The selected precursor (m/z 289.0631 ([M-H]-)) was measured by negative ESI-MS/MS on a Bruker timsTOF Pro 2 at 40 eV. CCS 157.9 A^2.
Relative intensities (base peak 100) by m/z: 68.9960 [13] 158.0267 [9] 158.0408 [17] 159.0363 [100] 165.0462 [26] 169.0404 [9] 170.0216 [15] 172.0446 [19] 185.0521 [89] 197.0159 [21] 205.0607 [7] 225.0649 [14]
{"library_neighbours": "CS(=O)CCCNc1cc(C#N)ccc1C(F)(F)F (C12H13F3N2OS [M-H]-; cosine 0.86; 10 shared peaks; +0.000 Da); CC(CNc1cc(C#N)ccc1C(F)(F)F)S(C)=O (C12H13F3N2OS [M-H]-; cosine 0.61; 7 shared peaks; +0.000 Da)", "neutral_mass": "290.0701", "formula": "C12H13F3N2OS", "fragments": "225.0649 C11H8F3N2-, 185.0521 C11H6FN2-, 172.0446 C10H5FN2-, 170.0216 C8H3F3N-, 159.0363 C9H4FN2-, 68.9960 CF3-", "groups": "aniline nitrogen; nitrile; benzene ring; trifluoromethyl", "smiles": "CS(=O)CCCNc1ccc(C(F)(F)F)c(C#N)c1"}
